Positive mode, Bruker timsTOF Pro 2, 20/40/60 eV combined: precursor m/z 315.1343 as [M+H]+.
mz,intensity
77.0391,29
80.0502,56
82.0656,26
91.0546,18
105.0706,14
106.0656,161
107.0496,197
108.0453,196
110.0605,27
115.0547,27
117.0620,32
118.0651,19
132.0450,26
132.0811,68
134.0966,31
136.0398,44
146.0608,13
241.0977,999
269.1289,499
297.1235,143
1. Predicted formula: C17H18N2O4
2. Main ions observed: 297.1235 C17H17N2O3+; 269.1289 C16H17N2O2+; 241.0977 C14H13N2O2+; 136.0398 C7H6NO2+; 132.0811 C9H10N+; 108.0453 C6H6NO+; 106.0656 C7H8N+; 80.0502 C5H6N+
3. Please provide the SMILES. CC(Cc1ccc(NC(=O)c2cc(C3CC3)no2)cc1)C(=O)O
